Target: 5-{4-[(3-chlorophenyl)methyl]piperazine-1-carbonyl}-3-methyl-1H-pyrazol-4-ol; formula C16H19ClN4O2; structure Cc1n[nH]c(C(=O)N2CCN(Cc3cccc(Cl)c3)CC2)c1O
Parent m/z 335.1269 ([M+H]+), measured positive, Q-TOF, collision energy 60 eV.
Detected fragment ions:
# strong
125.0155 [C7H6Cl+]	125.0345 [C5H5N2O2+]
# medium
89.0388 [C7H5+]	98.9996
# weak
85.0764 [C4H9N2+]	124.0509 [C5H6N3O+]
Collision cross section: 185.2
